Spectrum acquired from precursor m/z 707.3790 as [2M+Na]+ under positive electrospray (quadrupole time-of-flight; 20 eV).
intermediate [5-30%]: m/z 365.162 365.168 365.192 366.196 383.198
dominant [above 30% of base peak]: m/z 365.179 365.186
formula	C20H26N2O3
